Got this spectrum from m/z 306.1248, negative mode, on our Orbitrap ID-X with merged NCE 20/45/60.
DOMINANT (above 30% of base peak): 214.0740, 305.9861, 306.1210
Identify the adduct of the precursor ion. [M-H]-
Based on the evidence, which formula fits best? C18H17N3O2
Top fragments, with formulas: 214.0740 C12H10N2O2-
Structure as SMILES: c1cc(-c2cc(CC(=O)NCc3cccnc3)no2)ccc1C
